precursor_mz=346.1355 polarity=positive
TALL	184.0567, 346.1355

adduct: [M+H]+
candidate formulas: C18H17F2N3O2 (-1.9 ppm), C13H23N5O2S2 (-3.2 ppm), C13H29ClNO3PS (-3.5 ppm), C11H17F2N9S (-3.9 ppm), C12H23Cl2F2N5 (-4.7 ppm); 36 CHNOPSFCl formulas within 5 ppm
formula: C18H17F2N3O2
fragments: 184.0567 C9H8F2NO+
smiles: Cc1nn(CCNC(=O)c2c(F)cccc2F)c(C)c1-c1ccco1
instrument: Orbitrap ID-X
collision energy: NCE 20%
